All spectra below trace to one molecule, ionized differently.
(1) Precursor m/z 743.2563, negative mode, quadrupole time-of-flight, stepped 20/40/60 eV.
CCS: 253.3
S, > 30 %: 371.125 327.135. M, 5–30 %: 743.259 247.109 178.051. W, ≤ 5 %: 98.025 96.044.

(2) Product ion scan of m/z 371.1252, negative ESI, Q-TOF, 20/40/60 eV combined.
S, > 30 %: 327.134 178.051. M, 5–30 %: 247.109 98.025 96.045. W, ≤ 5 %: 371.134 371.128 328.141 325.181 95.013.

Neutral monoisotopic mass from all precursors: 372.1318 from 743.2563 as [2M-H]-; 372.1325 from 371.1252 as [M-H]-.
Molecular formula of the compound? C19H20N2O6. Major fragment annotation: from the [M-H]- precursor, 327.134 C18H19N2O4-; 247.109 C13H15N2O3-; 178.051 C9H8NO3-; 98.025 C4H4NO2-; 96.045 C5H6NO-. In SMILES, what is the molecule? COc1ccc(CN2CC(C(=O)NCc3ccc(C(=O)O)o3)CC2=O)cc1.
